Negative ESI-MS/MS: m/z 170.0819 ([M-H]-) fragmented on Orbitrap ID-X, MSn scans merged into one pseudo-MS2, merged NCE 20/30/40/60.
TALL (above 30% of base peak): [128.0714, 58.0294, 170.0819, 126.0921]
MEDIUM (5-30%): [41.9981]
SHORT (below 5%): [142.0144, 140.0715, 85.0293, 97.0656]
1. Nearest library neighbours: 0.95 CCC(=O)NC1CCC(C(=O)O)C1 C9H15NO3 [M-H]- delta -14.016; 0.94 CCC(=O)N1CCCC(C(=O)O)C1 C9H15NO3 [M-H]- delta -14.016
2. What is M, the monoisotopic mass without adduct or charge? 171.0895
3. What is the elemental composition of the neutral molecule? C8H13NO3
4. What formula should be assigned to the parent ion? C8H12NO3-
5. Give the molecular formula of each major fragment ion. 128.0714 C6H10NO2-, 126.0921 C7H12NO-, 58.0294 C2H4NO-
6. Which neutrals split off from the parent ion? C2H2O (ketene) to 128.0714, CO2 (carbon dioxide) to 126.0921
7. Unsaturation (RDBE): 3
8. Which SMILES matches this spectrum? CC(=O)N1CCC(C)(C(=O)O)C1
